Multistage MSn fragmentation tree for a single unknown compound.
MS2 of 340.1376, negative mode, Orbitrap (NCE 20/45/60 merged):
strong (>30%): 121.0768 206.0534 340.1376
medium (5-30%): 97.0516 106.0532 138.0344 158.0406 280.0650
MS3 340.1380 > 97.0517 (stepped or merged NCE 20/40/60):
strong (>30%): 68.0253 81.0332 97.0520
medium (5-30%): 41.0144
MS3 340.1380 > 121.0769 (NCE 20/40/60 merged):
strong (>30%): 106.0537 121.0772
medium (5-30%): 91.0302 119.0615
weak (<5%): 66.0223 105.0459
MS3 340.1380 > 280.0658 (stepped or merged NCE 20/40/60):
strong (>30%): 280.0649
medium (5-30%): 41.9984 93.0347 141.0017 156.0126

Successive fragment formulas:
C18H16F2N5- -(C11H7F2N3)-> C7H9N2-
Q: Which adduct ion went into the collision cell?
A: [M-H]-
Q: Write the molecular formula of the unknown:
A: C18H17F2N5
Q: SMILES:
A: Fc1cccc(F)c1-c1ccc(N2CCC(c3ncc[nH]3)CC2)nn1
